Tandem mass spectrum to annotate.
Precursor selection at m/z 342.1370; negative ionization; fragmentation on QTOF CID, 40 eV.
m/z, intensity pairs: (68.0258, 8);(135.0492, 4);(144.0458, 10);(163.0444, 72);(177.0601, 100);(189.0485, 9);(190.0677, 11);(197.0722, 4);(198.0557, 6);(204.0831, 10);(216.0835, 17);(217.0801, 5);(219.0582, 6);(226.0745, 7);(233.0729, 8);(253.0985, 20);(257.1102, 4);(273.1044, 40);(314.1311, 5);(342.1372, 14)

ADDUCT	[M-H]-
FORMULA	C17H18FN5O2
SMILES	O=C1CCc2cc(C(=O)N3CCCC3Cn3ccnn3)c(F)cc2N1
NAME	7-fluoro-6-[(2S)-2-[(1H-1,2,3-triazol-1-yl)methyl]pyrrolidine-1-carbonyl]-1,2,3,4-tetrahydroquinolin-2-one
